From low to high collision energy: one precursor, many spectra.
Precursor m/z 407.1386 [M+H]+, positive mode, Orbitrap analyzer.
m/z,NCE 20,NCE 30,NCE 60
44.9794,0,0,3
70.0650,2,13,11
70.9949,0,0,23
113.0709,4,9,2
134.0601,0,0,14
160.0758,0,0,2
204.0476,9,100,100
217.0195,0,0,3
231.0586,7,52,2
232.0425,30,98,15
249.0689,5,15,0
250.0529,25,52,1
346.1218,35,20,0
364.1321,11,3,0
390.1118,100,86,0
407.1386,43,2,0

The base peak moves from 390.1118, C18H20N3O5S+, at the lowest energy to 204.0476, C11H10NOS+, at the highest.
fragments	390.1118 C18H20N3O5S+; 364.1321 C17H22N3O4S+; 346.1218 C17H20N3O3S+; 249.0689 C12H13N2O2S+; 232.0425 C12H10NO2S+; 231.0586 C12H11N2OS+; 204.0476 C11H10NOS+; 70.0650 C4H8N+
formula	C18H22N4O5S
smiles	COc1ccccc1-c1nc(CC(=O)NC(CCCNC(N)=O)C(=O)O)cs1
